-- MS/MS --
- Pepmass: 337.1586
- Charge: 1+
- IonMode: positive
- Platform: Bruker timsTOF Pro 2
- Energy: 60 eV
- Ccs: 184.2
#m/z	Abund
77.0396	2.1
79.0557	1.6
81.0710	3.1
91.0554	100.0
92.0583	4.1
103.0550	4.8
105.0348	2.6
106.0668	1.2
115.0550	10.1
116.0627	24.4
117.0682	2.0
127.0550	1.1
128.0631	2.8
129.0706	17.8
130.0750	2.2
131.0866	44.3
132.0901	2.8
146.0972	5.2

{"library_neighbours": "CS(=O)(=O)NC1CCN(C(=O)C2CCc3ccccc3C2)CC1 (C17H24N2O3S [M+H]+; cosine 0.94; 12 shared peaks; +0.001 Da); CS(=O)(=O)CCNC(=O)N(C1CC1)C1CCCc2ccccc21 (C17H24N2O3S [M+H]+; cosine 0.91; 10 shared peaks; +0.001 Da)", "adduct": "[M+H]+", "neutral_mass": "336.1508", "candidate_formulas": "C11H23F3N2O6 (+1.5 ppm), C17H24N2O3S (+1.7 ppm), C16H29ClO3S (-3.8 ppm), C13H23F2N4O2P (-4.0 ppm), C9H23ClF2N6O3 (+7.4 ppm); 50 CHNOPSFCl formulas within 10 ppm", "formula": "C17H24N2O3S", "fragments": "146.0972 C10H12N+, 131.0866 C10H11+, 129.0706 C10H9+, 116.0627 C9H8+, 115.0550 C9H7+, 103.0550 C8H7+, 91.0554 C7H7+, 81.0710 C6H9+", "groups": "sulfone; urea; benzene ring; pyrrolidine", "smiles": "O=C(NCC1CCS(=O)(=O)CC1)N1CCC(c2ccccc2)C1"}
